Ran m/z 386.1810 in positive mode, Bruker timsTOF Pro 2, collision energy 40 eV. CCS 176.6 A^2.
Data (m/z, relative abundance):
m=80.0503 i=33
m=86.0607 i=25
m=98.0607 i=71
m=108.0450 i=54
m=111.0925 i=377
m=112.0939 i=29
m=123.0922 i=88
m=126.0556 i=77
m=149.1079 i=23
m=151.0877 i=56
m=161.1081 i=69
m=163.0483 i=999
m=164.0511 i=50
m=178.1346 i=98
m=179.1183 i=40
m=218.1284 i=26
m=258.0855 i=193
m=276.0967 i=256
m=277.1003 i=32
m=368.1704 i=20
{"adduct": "[M+H]+", "formula": "C17H22F3N5O2", "smiles": "Cc1nn(C)c(C)c1C1OCCC1NC(=O)Cn1nc(C(F)(F)F)cc1C"}
